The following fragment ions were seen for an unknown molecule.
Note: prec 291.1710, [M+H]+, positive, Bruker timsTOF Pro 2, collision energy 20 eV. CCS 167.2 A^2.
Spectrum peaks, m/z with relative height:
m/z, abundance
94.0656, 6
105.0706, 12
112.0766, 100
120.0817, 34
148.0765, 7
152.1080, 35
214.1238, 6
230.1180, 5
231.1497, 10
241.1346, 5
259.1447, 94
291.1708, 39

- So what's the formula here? C16H22N2O3
- What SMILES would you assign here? O1CCC2NC(C(=O)NCc3ccccc3COC)CC12
